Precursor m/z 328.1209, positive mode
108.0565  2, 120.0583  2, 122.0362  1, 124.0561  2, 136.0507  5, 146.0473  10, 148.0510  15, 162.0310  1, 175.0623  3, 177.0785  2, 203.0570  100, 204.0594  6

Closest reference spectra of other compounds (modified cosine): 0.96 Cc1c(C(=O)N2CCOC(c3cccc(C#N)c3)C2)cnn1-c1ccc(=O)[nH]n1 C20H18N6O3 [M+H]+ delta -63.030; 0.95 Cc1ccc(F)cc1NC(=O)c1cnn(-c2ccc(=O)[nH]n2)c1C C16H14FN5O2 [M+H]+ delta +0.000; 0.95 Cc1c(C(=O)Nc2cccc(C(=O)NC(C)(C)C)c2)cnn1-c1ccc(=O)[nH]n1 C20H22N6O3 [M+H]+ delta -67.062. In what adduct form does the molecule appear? [M+H]+. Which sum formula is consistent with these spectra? C16H14FN5O2. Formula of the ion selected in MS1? C16H15FN5O2+. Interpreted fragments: 203.0570 C9H7N4O2+. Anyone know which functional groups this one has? amide, benzene ring, pyrazole, aryl fluoride. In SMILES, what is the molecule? Cc1ccc(F)c(NC(=O)c2cnn(-c3ccc(=O)[nH]n3)c2C)c1. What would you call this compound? N-(2-fluoro-5-methylphenyl)-5-methyl-1-(6-oxo-1,6-dihydropyridazin-3-yl)-1H-pyrazole-4-carboxamide. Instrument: Bruker timsTOF Pro 2. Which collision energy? 40 eV. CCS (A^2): 180.2.
